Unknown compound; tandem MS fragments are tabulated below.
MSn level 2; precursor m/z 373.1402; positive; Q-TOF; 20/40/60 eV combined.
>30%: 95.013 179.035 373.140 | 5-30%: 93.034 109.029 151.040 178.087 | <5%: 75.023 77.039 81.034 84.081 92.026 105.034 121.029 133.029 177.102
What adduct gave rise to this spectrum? [M+H]+. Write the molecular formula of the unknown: C19H20N2O6. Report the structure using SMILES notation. O=C(O)COc1cccc(C(=O)NC2CCN(C(=O)c3ccoc3)CC2)c1. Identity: 2-(3-{[1-(furan-3-carbonyl)piperidin-4-yl]carbamoyl}phenoxy)acetic acid.
